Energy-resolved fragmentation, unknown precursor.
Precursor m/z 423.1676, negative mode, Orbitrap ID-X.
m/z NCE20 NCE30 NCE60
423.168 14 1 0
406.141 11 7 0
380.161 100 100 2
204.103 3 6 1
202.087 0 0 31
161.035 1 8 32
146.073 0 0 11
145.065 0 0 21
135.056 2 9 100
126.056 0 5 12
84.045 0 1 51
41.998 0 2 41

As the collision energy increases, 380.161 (C21H22N3O4-) gives way to 135.056 (C7H7N2O-) as the dominant ion.
{"adduct": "[M-H]-", "fragments": "406.141 C22H20N3O5-; 380.161 C21H22N3O4-; 202.087 C12H12NO2-; 161.035 C8H5N2O2-; 145.065 C10H9O-; 135.056 C7H7N2O-; 126.056 C6H8NO2-; 84.045 C4H6NO-", "formula": "C22H24N4O5", "smiles": "COc1ccc(C2C(C(=O)Nc3cccc(C(=O)NC(N)=O)c3)CCC(=O)N2C)cc1"}
